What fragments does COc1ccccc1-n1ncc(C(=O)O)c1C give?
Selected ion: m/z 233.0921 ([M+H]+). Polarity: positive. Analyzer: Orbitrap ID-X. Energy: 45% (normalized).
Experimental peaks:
| m/z | rel. int. | ion |
|---|---|---|
| 130.0652 | 7 |  |
| 131.0604 | 9 |  |
| 133.0522 | 10 |  |
| 144.0683 | 12 | C9H8N2+ |
| 145.0761 | 54 | C9H9N2+ |
| 146.0601 | 15 |  |
| 146.0839 | 23 | C9H10N2+ |
| 147.0679 | 18 |  |
| 148.0758 | 20 |  |
| 157.0761 | 32 | C10H9N2+ |
| 172.0633 | 14 | C10H8N2O+ |
| 173.0712 | 48 | C10H9N2O+ |
| 174.0789 | 100 | C10H10N2O+ |
| 189.0660 | 37 | C10H9N2O2+ |
| 189.1023 | 21 | C11H13N2O+ |
| 200.0582 | 23 | C11H8N2O2+ |
| 201.0661 | 25 | C11H9N2O2+ |
| 217.0610 | 21 | C11H9N2O3+ |
| 218.0687 | 20 | C11H10N2O3+ |
| 233.0922 | 10 | C12H13N2O3+ |
